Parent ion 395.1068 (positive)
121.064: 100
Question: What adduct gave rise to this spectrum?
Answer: [M+H]+
Question: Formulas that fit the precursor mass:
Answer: C17H21ClF2O6 (+0.1 ppm), C15H24Cl2N4O2S (-0.5 ppm), C21H18N2O4S (+2.0 ppm); 94 CHNOPSFCl formulas within 5 ppm
Question: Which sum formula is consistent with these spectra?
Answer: C21H18N2O4S
Question: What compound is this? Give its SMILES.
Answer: COc1ccc(CN(C2=NS(=O)(=O)c3ccccc32)c2ccc(O)cc2)cc1
Question: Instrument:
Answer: Orbitrap ID-X
Question: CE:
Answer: NCE 15%
